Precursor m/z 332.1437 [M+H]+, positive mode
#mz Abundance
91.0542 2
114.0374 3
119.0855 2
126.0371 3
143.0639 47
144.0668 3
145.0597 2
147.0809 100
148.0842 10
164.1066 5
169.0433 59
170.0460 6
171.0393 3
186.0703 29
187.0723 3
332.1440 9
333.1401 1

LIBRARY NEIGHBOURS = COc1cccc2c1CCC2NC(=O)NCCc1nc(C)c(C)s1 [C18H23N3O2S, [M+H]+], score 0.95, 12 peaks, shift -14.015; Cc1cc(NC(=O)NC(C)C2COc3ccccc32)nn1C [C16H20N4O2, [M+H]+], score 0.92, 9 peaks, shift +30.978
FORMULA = C17H21N3O2S
FRAGMENTS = 169.0433 C7H9N2OS+, 147.0809 C10H11O+, 143.0639 C6H11N2S+
SMILES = n1cc(C)sc1CCNC(=O)NC1CCCOc2ccccc21
INSTRUMENT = Bruker timsTOF Pro 2
COLLISION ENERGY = 20 eV
CCS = 179.9
